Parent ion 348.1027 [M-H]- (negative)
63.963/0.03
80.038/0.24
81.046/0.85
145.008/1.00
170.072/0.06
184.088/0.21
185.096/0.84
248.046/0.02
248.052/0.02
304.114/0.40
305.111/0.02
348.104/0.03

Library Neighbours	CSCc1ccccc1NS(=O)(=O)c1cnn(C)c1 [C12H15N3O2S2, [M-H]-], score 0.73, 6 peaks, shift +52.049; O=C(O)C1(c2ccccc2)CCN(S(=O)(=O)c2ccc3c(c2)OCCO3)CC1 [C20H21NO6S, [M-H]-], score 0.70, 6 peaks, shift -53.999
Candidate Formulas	C16H19N3O4S (+1.0 ppm), C9H25ClN5O3PS (-1.3 ppm), C19H15F4NO (+2.9 ppm), C13H26ClF2NOS2 (-3.6 ppm), C10H20N7O3PS (+4.0 ppm); 84 CHNOPSFCl formulas within 10 ppm
Formula	C16H19N3O4S
Fragments	304.114 C15H18N3O2S-; 145.008 C4H5N2O2S-; 81.046 C4H5N2-; 80.038 C4H4N2-
Rdbe	9
Smiles	Cn1nccc1S(=O)(=O)N1CC(CCC(=O)O)Cc2ccccc21
Name	3-{1-[(1-methyl-1H-pyrazol-5-yl)sulfonyl]-1,2,3,4-tetrahydroquinolin-3-yl}propanoic acid
Instrument	Bruker timsTOF Pro 2
Collision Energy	40 eV
Ccs	176.9
